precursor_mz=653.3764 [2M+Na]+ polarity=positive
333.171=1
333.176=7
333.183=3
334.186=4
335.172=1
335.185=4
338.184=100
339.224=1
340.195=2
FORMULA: C18H25N3O2
FRAGMENTS: 338.184 C18H25N3NaO2+
RDBE: 8
INSTRUMENT: Bruker timsTOF Pro 2
COLLISION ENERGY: 40 eV
CCS: 265.6
